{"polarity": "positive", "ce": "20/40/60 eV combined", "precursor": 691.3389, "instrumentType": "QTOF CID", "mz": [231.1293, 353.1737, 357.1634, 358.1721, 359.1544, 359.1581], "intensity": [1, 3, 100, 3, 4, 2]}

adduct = [2M+Na]+
formula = C15H22N6O3
